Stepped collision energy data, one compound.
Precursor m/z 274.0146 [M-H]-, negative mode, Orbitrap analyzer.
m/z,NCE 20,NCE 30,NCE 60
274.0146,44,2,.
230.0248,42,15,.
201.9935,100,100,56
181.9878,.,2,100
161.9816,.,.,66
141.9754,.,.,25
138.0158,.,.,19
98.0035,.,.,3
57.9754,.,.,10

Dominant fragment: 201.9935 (C8H3F3NS-) at low energy, 181.9878 (C8H2F2NS-) at high energy.
fragments: 230.0248 C10H7F3NS-, 201.9935 C8H3F3NS-, 181.9878 C8H2F2NS-, 161.9816 C8HFNS-
formula: C11H8F3NO2S
smiles: O=C(O)CCc1nc2cc(C(F)(F)F)ccc2s1
